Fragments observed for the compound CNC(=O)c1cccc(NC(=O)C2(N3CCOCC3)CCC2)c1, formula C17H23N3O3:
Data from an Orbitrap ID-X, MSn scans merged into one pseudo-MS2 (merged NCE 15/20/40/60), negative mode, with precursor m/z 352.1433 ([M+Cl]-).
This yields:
- S, >30%: 149.0718 / 288.1353 / 316.1674 / 352.1439
- M, 5-30%: 92.0506 / 175.0513 / 175.0879
